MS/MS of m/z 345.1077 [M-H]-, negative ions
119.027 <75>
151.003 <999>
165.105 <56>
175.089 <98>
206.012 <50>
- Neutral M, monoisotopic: 346.1151
- Candidate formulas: C18H19FN2O2S (-0.4 ppm), C16H18F4N2S (+6.6 ppm), C15H20ClF5O (+7.8 ppm); 90 CHNOPSFCl formulas within 10 ppm
- Which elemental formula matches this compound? C18H19FN2O2S
- Identify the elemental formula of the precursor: C18H18FN2O2S-
- Name: N-[(5-fluoro-1-benzothiophen-2-yl)methyl]-2-hydroxy-4-azatricyclo[4.2.1.0,3,7]nonane-4-carboxamide
- What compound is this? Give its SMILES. OC1C2CC3CN(C(=O)NCc4cc5cc(F)ccc5s4)C1C3C2
- Which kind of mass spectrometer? Bruker timsTOF Pro 2
- Which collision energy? 40 eV
- Collision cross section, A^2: 183.8
